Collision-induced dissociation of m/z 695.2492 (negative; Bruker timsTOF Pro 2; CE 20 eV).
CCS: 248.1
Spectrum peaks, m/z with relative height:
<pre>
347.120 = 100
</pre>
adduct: [2M-H]-
neutral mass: 348.1285
formula: C18H18F2N2O3
